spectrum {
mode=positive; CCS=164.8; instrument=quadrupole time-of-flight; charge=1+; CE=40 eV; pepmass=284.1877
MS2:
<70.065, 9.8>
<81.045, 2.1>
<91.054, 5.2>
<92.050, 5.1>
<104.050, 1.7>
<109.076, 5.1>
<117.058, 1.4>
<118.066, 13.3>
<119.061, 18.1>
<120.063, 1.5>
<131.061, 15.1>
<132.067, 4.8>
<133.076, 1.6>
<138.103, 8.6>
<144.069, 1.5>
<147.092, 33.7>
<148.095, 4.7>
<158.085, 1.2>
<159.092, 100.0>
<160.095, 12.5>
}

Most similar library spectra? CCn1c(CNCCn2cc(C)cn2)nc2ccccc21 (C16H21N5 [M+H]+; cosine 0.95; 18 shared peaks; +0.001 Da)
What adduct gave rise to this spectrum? [M+H]+
Formula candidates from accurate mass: C16H21N5 (+2.6 ppm), C12H26FNO5 (+3.3 ppm), C8H25N7O2S (+4.9 ppm), C13H27F2NOS (+8.1 ppm); 11 CHNOPSFCl formulas within 10 ppm
Q: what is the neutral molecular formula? C16H21N5
For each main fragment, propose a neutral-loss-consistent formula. 159.092 C10H11N2+; 147.092 C9H11N2+; 138.103 C7H12N3+; 131.061 C8H7N2+; 119.061 C7H7N2+; 109.076 C6H9N2+; 92.050 C6H6N+; 70.065 C4H8N+
double_bond_equivalents: 9
Identify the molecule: [(1-ethyl-1H-1,3-benzodiazol-2-yl)methyl][1-(1H-pyrazol-1-yl)propan-2-yl]amine
Enter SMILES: CCn1c(CNC(C)Cn2cccn2)nc2ccccc21
